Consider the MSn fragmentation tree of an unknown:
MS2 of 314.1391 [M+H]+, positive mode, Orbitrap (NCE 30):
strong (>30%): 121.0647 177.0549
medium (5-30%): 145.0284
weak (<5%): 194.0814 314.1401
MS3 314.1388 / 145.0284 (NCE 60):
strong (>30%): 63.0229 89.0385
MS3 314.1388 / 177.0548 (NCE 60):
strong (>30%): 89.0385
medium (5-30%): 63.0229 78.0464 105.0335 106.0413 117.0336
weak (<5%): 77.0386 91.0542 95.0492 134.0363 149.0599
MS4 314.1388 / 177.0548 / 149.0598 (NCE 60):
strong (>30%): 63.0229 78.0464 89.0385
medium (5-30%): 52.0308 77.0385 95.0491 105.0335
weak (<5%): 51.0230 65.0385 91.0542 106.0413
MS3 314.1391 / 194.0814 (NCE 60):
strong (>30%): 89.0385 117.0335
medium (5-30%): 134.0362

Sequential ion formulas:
C18H20NO4+, minus C9H15NO2 gives C9H5O2+
C18H20NO4+, minus C8H11NO gives C10H9O3+, minus CO gives C9H9O2+
C18H20NO4+, minus C8H8O gives C10H12NO3+
Formula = C18H19NO4
Smiles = COc1cc(C=CC(=O)NCCc2ccc(O)cc2)ccc1O
Name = N-trans-Feruloyltyramine
Reported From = Piper nigrum, Tinospora crispa, Capsicum annuum, among others
